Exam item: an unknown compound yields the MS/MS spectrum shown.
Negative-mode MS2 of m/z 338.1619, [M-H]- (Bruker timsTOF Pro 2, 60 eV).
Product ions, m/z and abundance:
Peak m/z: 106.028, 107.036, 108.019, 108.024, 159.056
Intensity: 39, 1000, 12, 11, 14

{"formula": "C18H21N5O2", "smiles": "OC1(Cc2nc(-c3ncc[nH]3)no2)CCCN(Cc2ccccc2)C1"}
